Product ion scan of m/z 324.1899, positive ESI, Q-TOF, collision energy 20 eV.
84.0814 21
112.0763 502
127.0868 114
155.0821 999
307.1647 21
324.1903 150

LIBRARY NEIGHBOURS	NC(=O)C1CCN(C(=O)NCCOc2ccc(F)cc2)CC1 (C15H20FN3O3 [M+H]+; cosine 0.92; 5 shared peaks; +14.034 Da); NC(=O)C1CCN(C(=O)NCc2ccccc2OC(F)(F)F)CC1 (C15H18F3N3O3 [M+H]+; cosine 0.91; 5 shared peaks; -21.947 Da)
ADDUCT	[M+H]+
CANDIDATE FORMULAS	C9H22FN9O3 (-1.1 ppm), C14H24F3N3O2 (+1.7 ppm), C10H26N7O3P (-2.6 ppm), C16H25N3O4 (-5.8 ppm), C17H21N7 (-10.0 ppm); 24 CHNOPSFCl formulas within 10 ppm
FORMULA	C14H24F3N3O2
FRAGMENTS	155.0821 C7H11N2O2+, 127.0868 C6H11N2O+, 112.0763 C6H10NO+
DIAGNOSTIC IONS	84.0814 = tetrahydropyridinium (piperidine type)
SMILES	CC(C)(C)CC(NC(=O)N1CCC(C(N)=O)CC1)C(F)(F)F
